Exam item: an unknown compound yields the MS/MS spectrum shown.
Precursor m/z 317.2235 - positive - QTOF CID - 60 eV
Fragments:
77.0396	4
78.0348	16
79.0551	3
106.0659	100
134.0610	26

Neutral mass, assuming [M+H]+: 317.2235 - 1.0073 = 316.2162 Da.
13 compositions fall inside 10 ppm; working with C19H28N2O2 (+3.6 ppm; RDBE 7).
The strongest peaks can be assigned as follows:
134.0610 C8H8NO+, loss of C11H21NO
106.0659 C7H8N+, loss of C12H21NO2
79.0551 C6H7+, loss of C13H22N2O2
78.0348 C5H4N+, loss of C14H25NO2
77.0396 C6H5+, loss of C13H24N2O2
Substructure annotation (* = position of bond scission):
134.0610 *C(=O)CCc1ccccn1
106.0659 *CCc1ccccn1
79.0551 *C1(*)CCCCC1
78.0348 *c1ccccn1
Conclusion: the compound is CCOC1CC(NC(=O)CCc2ccccn2)C12CCCCC2, formula C19H28N2O2.
WARNING: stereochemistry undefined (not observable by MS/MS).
